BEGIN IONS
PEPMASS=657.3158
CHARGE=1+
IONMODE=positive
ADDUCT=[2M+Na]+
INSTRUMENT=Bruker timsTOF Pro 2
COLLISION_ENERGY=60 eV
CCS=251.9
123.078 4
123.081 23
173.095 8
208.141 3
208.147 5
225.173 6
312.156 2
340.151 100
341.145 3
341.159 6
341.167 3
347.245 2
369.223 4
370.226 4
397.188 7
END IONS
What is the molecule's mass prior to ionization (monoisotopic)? 317.1627
State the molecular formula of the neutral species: C18H23NO4
Main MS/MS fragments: 340.151 C18H23NNaO4+
SMILES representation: CC1(C(=O)O)CN(C(=O)c2cccc3c2CCCCC3)CCO1
